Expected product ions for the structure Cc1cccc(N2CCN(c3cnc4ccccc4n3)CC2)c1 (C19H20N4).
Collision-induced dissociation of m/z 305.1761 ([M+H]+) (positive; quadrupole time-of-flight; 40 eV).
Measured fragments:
ProductMz Int.
91.054 8
102.034 3
118.065 14
119.073 31
129.045 28
131.061 3
132.081 7
134.097 41
145.077 19
160.112 2
170.072 3
172.087 100
198.103 18
